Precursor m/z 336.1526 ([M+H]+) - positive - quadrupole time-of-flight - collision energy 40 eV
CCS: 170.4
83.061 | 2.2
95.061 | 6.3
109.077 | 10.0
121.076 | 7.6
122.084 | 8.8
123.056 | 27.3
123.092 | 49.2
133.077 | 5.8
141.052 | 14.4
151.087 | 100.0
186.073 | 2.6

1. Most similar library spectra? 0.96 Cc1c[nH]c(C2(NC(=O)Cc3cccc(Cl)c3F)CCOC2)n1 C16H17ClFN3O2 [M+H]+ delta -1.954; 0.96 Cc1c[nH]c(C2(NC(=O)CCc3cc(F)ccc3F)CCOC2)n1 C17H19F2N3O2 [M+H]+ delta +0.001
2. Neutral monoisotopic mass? 335.1445
3. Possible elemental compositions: C19H23ClFNO (+0.3 ppm), C17H19F2N3O2 (+2.4 ppm), C10H24F3N5S2 (+8.4 ppm), C16H27ClFNOS (-9.8 ppm); 45 CHNOPSFCl formulas within 10 ppm
4. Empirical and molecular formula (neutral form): C17H19F2N3O2
5. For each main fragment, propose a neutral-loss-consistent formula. 141.052 C8H7F2+; 123.092 C7H11N2+; 123.056 C6H7N2O+
6. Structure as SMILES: Cc1c[nH]c(C2(NC(=O)CCc3cccc(F)c3F)CCOC2)n1
7. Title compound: 3-(2,3-difluorophenyl)-N-[3-(4-methyl-1H-imidazol-2-yl)oxolan-3-yl]propanamide
